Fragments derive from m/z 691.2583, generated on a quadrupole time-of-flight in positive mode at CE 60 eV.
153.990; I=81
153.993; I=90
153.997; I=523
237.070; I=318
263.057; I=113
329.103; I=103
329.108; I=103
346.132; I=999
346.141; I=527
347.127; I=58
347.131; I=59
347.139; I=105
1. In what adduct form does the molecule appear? [2M+H]+
2. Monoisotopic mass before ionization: 345.1259
3. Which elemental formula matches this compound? C16H19N5O2S
4. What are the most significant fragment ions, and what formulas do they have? 153.997 C6H4NO2S+
5. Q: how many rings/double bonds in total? 10
6. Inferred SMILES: Cc1ccc(NC2CCN(C(=O)c3ccc(C(N)=O)s3)CC2)nn1
